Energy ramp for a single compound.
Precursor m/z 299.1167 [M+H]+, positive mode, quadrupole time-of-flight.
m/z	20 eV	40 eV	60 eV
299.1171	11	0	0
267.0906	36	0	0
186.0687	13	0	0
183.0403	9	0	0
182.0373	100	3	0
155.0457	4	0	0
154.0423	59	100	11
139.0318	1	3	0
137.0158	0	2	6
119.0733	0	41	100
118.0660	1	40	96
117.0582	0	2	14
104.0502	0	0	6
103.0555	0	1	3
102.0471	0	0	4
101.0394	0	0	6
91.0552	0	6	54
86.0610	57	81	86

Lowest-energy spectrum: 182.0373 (C9H9ClNO+) on top. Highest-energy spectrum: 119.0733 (C8H9N+) on top.
Which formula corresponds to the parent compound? C14H19ClN2O3. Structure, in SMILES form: COC(CNC(=O)C1COCCN1)c1ccccc1Cl.
